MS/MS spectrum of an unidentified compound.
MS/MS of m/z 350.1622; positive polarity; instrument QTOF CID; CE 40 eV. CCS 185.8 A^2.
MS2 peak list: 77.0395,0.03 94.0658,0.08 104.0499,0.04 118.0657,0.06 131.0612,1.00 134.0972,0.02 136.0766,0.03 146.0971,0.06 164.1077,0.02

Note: [M+H]+ assumed; M = 350.1622 - 1.0073 = 349.1549 Da.
formula_candidates=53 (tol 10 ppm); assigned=C19H19N5O2; error=+3.0 ppm; rdbe=13
Can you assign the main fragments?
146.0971 C10H12N+, loss of C9H8N4O2
136.0766 C8H10NO+, loss of C11H10N4O
118.0657 C8H8N+, loss of C11H12N4O2
104.0499 C7H6N+, loss of C12H14N4O2
94.0658 C6H8N+, loss of C13H12N4O2
77.0395 C6H5+, loss of C13H15N5O2; phenyl
Substructure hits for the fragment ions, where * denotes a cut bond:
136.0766 *CC(=O)N(*)c1ccccc1
94.0658 *N(*)c1ccccc1
77.0395 *c1ccccc1
Correct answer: O=C(Cc1ccc(-n2cnnn2)cc1)N(c1ccccc1)C1CCOC1 with formula C19H19N5O2
